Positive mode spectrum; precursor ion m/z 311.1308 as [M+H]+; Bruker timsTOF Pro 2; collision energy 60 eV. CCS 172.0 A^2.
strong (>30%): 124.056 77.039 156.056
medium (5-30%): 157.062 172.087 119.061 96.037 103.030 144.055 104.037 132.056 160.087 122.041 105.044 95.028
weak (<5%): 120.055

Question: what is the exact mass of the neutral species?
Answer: 310.1230
Question: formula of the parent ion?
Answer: C17H16FN4O+
Question: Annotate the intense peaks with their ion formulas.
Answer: 172.087 C10H10N3+; 124.056 C7H7FN+; 77.039 C6H5+
Question: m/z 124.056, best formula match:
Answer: C7H7FN+
Question: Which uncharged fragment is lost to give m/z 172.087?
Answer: C7H6FNO
Question: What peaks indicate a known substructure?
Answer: 77.039 = phenyl
Question: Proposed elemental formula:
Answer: C17H15FN4O
Question: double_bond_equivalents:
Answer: 12
Question: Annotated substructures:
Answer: lactam, aniline nitrogen, nitrile, benzene ring, pyridine, aryl fluoride
Question: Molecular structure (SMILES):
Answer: CN(c1ccc(C#N)cn1)C1CCN(c2ccccc2F)C1=O
Question: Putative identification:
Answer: 6-{[1-(2-fluorophenyl)-2-oxopyrrolidin-3-yl](methyl)amino}pyridine-3-carbonitrile
